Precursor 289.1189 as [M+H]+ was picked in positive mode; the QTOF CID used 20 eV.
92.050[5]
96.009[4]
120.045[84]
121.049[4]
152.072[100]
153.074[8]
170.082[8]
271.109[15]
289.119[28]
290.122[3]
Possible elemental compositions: C7H18ClFN6O3 (+1.1 ppm), C15H16N2O4 (+2.1 ppm), C12H20N2O4S (-9.6 ppm); 38 CHNOPSFCl formulas within 10 ppm
Elemental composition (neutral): C15H16N2O4
Structure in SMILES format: CC(C)(C)c1nc(C(=O)Nc2cccc(C(=O)O)c2)co1
